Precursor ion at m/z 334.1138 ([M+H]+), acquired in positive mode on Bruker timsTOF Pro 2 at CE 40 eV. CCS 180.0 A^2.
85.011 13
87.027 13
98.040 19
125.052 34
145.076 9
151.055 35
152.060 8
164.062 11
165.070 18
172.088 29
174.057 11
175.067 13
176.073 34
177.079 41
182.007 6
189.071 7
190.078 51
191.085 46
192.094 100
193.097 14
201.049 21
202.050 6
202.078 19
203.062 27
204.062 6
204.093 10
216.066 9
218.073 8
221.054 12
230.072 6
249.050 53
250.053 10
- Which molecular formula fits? C15H16FN5OS
- Product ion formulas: 216.066 C10H7FN5+; 182.007 C8H5FNOS+; 87.027 C4H7S+; 85.011 C4H5S+
- Neutral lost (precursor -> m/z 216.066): C5H10OS
- RDB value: 10
- Report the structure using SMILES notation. C=CCSCC(=O)Nc1cc(-n2nnnc2C2CC2)ccc1F
- What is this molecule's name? N-[5-(5-cyclopropyl-1H-1,2,3,4-tetrazol-1-yl)-2-fluorophenyl]-2-(prop-2-en-1-ylsulfanyl)acetamide
